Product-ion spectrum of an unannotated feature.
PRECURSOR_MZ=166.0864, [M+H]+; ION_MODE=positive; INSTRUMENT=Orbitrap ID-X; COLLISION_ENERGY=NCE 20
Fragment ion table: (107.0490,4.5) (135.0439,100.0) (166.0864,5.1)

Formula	C9H11NO2
Smiles	CNCc1ccc(C(=O)O)cc1
